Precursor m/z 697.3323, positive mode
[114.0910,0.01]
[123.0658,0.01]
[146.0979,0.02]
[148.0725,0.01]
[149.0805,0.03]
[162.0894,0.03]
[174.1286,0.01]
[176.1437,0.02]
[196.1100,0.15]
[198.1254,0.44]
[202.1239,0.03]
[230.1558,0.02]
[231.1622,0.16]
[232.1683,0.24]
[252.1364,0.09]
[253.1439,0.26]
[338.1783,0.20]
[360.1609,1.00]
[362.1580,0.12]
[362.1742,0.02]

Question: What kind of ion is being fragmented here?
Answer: [2M+Na]+
Question: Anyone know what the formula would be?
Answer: C18H27NO3S
Question: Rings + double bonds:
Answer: 6
Question: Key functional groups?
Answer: amide; sulfone; benzene ring
Question: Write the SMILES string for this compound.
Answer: CC(C)S(=O)(=O)C(C)C(=O)N1CCCC(c2ccccc2)CC1
Question: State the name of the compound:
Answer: 1-(4-phenylazepan-1-yl)-2-(propane-2-sulfonyl)propan-1-one
Question: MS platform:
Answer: Bruker timsTOF Pro 2
Question: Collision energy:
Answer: 60 eV
Question: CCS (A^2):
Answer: 261.7
